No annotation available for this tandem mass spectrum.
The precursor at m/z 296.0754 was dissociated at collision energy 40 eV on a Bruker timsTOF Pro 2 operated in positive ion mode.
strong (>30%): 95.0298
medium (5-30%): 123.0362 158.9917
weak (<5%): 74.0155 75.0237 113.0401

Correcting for [M+H]+, the parent compound comes out at 296.0754 - 1.0073 = 295.0681 Da.
formula_candidates=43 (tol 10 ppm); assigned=C14H14FNO3S; error=+1.0 ppm; rdbe=8
With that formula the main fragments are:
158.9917 C6H4FO2S+, loss of C8H11NO
95.0298 C6H4F+, loss of C8H11NO3S
74.0155 C6H2+, loss of C8H13FNO3S
Structural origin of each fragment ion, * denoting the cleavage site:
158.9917 *S(=O)(=O)c1cccc(F)c1
95.0298 *c1cccc(F)c1
74.0155 *c1cccc(*)c1
Identified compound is 3-fluoro-N-(2-phenoxyethyl)benzene-1-sulfonamide; C14H14FNO3S; O=S(=O)(NCCOc1ccccc1)c1cccc(F)c1
